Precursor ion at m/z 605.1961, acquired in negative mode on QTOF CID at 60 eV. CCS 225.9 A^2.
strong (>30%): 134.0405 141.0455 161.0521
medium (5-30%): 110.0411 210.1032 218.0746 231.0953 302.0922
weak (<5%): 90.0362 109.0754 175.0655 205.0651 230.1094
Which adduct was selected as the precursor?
[2M-H]-
Molecular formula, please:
C15H14FN3O3
Structure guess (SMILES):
n1(-c2ccccc2F)ccc(C(=O)N(CC(=O)O)C2CC2)n1
Identity:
2-{N-cyclopropyl-1-[1-(2-fluorophenyl)-1H-pyrazol-3-yl]formamido}acetic acid
